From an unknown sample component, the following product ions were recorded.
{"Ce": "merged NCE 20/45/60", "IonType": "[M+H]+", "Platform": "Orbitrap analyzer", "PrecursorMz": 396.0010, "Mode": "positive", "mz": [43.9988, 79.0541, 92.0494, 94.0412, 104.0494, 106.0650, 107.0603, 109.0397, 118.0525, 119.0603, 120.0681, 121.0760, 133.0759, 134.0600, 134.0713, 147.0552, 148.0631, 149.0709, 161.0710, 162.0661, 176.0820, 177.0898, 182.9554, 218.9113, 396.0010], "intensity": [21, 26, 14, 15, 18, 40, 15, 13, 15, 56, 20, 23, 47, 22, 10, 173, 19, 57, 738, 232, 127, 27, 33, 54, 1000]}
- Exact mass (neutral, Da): 394.9939
- Elemental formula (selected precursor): C15H15BrN3O3S+
- Which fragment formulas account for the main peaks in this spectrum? 162.0661 C8H8N3O+, 161.0710 C9H9N2O+, 147.0552 C8H7N2O+
- Fragment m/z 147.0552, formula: C8H7N2O+
- Identify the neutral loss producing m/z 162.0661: C7H7BrO2S
- Candidate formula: C15H14BrN3O3S
- Rings/DBs: 10
- Which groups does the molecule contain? sulfonamide, benzene ring, furan, pyrazole, aryl bromide
- Connectivity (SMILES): Cn1nccc1-c1ccc(CNS(=O)(=O)c2ccccc2Br)o1
